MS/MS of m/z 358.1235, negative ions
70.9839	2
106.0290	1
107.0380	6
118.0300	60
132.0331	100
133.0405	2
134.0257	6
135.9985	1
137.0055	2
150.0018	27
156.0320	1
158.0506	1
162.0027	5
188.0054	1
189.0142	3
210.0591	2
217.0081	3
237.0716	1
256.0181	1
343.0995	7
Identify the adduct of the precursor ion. [M-H]-. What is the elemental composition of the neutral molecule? C18H21N3O3S. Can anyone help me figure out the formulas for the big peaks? 343.0995 C17H17N3O3S-, 189.0142 C9H5N2OS-, 162.0027 C8H4NOS-, 107.0380 C6H5NO-. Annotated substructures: amide, methoxy, aniline nitrogen, benzene ring, morpholine, thiazole. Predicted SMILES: O1CCN(C(=O)c2csc(Nc3ccc(OC)cc3)n2)C(C2CC2)C1. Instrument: Bruker timsTOF Pro 2. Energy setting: 60 eV. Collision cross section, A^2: 186.5.
